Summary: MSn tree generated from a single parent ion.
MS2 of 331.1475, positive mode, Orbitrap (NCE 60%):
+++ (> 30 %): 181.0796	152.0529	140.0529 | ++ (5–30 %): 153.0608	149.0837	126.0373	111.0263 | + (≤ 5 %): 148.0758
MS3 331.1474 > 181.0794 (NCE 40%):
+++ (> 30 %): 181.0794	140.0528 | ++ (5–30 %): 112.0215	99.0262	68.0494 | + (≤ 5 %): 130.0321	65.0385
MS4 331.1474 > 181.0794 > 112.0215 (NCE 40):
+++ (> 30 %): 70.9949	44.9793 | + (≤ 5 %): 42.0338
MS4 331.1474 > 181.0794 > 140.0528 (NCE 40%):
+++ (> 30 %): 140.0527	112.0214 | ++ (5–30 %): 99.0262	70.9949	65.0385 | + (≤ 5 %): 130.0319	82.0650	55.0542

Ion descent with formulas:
C18H23N2O2S+ -(C9H10O2)-> C9H13N2S+ -(C4H7N)-> C5H6NS+
C18H23N2O2S+ -(C9H10O2)-> C9H13N2S+ -(C2H3N)-> C7H10NS+
- Determine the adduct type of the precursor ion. [M+H]+
- Formula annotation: C18H22N2O2S
- Write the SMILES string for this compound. c1(C)cccc(OCC(=O)N(C)C2CCCc3nc(C)sc32)c1
